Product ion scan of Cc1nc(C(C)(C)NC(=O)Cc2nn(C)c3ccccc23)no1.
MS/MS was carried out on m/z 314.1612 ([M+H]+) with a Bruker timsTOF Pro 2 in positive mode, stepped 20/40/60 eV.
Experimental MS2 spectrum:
[91.0550,15],[118.0657,14],[125.0715,9],[142.0979,12],[145.0766,100],[173.0718,33],[190.0979,10],[314.1618,12]
